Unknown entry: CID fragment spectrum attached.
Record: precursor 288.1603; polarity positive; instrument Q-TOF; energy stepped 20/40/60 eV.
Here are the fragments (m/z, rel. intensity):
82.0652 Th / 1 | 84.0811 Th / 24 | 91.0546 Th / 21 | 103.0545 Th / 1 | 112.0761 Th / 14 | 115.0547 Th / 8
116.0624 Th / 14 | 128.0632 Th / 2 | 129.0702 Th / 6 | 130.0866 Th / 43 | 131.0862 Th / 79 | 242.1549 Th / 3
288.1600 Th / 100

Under [M+H]+, neutral M equals 288.1603 - 1.0073 = 287.1530 Da.
10 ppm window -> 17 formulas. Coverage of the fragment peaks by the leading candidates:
C8H23FN5O3P +2.7 ppm, 75%
C17H21NO3 +3.1 ppm, 99%
C11H22N5O2P +6.7 ppm, 92%
C10H18FN7O2 +8.4 ppm, 92%
With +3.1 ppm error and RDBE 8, C17H21NO3 fits the fragments better than the alternatives.
With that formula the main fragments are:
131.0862 C10H11+, loss of C7H11NO3
130.0866 C6H12NO2+, loss of C11H10O
112.0761 C6H10NO+, loss of C11H12O2
91.0546 C7H7+, loss of C10H15NO3; benzyl/tropylium
84.0811 C5H10N+, loss of C12H12O3
Fragment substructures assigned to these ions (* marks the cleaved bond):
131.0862 *Cc1ccc2c(c1)CCC2
130.0866 *N1CCC(C)(C(=O)O)C1
84.0811 *N1CCC(*)(C)C1
These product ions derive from CC1(C(=O)O)CCN(C(=O)Cc2ccc3c(c2)CCC3)C1, molecular formula C17H21NO3.
Stereochemistry: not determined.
